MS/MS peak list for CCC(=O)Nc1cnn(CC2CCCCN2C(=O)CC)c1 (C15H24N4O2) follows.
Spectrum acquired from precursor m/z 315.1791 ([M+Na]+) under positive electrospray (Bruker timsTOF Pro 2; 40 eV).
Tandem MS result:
strong (>30%): 103.0528 107.0858 110.0723 [C5H8N3+] 135.0793 [C9H11O+] 136.0849 136.0885 [C7H10N3+] 147.1000 206.1206
Ion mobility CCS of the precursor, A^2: 177.9
